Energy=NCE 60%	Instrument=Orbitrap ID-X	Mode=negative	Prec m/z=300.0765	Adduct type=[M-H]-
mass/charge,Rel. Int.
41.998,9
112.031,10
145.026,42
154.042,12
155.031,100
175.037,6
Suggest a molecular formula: C13H11F4N3O. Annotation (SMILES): OC(CNc1ncc(F)cn1)c1ccc(C(F)(F)F)cc1.
